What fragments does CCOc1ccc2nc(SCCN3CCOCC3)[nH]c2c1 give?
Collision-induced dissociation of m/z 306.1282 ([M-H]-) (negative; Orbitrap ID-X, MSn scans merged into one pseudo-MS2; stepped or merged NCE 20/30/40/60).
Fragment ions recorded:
strong (>30%): 57.9755 162.9970 164.0049 277.0879 306.1268
medium (5-30%): 65.9984 77.0144 119.0250 190.0204 193.0437
weak (<5%): 44.9978 92.0141 192.0361 219.0592
